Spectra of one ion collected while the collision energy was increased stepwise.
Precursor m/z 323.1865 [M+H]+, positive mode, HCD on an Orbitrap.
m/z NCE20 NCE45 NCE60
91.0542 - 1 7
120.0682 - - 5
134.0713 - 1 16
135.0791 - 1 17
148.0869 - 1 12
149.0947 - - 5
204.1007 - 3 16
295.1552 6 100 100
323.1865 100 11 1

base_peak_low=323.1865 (C19H23N4O+); base_peak_high=295.1552 (C17H19N4O+)
Question: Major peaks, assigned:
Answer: 295.1552 C17H19N4O+, 204.1007 C10H12N4O+, 148.0869 C8H10N3+, 135.0791 C7H9N3+, 134.0713 C7H8N3+
Question: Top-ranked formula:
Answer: C19H22N4O
Question: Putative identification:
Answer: 1-Benzyl-4-(6-cyclobutylpyrimidin-4-yl)piperazin-2-one
Question: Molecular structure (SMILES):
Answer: O=C1CN(c2cc(C3CCC3)ncn2)CCN1Cc1ccccc1
